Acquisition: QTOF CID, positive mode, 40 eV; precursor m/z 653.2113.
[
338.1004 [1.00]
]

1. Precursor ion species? [2M+Na]+
2. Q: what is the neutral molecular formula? C17H17NO5
